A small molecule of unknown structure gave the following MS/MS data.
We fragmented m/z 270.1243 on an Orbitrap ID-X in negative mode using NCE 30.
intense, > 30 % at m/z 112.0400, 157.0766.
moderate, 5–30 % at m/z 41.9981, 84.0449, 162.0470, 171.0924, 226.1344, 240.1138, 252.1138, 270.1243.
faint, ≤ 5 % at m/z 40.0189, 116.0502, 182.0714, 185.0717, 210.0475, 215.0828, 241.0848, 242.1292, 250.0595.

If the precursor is [M-H]-, then M = 270.1243 + 1.0073 = 271.1316 Da.
5 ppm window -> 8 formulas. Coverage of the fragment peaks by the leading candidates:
C7H21N5O4S +0.6 ppm, 76%
C15H17N3O2 -1.8 ppm, 97%
C7H19ClFN7O -2.9 ppm, 26%
C8H14FN9O +3.8 ppm, 61%
Fragment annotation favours C15H17N3O2, with a -1.8 ppm error and RDBE of 9.
Major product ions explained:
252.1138 C15H14N3O-, loss of water (H2O)
240.1138 C14H14N3O-, loss of formaldehyde (CH2O)
226.1344 C14H16N3-, loss of CO2
157.0766 C10H9N2-, loss of C5H7NO2
112.0400 C5H6NO2-, loss of C10H10N2
84.0449 C4H6NO-, loss of C11H10N2O
41.9981 CNO-, loss of C14H16N2O; cyanate
Structure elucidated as Cc1ccc(-c2cc(C(=O)NC3(CO)CC3)[nH]n2)cc1; its formula is C15H17N3O2.
